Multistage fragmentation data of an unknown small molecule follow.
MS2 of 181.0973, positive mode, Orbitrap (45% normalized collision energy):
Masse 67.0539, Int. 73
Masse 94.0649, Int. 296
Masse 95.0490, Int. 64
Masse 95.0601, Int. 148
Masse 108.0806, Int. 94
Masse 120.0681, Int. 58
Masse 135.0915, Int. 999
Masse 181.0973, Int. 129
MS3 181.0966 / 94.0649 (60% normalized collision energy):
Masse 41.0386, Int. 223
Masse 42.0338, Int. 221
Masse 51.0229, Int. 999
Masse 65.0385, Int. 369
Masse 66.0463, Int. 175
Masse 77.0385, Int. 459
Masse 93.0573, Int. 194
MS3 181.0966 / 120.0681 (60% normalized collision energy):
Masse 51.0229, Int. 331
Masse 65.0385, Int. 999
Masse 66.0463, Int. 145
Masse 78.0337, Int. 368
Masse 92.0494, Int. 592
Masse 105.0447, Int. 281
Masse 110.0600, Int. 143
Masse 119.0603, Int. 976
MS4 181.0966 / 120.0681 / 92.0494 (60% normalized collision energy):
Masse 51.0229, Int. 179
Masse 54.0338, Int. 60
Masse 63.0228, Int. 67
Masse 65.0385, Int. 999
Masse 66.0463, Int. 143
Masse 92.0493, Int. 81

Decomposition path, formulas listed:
C9H13N2O2+, minus C3H5NO2 gives C6H8N+
C9H13N2O2+, minus C2H5O2 gives C7H8N2+, minus CH2N gives C6H6N+
Question: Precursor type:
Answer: [M+H]+
Question: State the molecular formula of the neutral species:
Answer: C9H12N2O2
Question: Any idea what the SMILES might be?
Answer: C1c2c(cnn2C)CCC1C(=O)O
